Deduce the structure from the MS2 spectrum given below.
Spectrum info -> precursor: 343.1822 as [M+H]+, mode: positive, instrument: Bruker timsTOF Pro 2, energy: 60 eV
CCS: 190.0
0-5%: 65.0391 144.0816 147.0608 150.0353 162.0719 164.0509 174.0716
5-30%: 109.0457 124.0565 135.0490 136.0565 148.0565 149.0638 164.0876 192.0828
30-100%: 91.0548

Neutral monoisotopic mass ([M+H]+): 343.1822 - 1.0073 = 342.1749 Da
45 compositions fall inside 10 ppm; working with C20H23FN2O2 (+1.7 ppm; RDBE 10).
Can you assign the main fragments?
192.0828 C11H11FNO+, loss of C9H13NO
164.0876 C10H11FN+, loss of C10H13NO2
149.0638 C9H8FN+, loss of C11H16NO2
148.0565 C9H7FN+, loss of C11H17NO2
136.0565 C8H7FN+, loss of C12H17NO2
135.0490 C8H6FN+, loss of C12H18NO2
124.0565 C7H7FN+, loss of C13H17NO2
109.0457 C7H6F+, loss of C13H18N2O2; fluorobenzyl
91.0548 C7H7+, loss of C13H17FN2O2; benzyl/tropylium
Here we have 2-(4-benzylmorpholin-2-yl)-N-(5-fluoro-2-methylphenyl)acetamide, C20H23FN2O2, whose SMILES is c1c(F)ccc(C)c1NC(=O)CC1CN(Cc2ccccc2)CCO1.
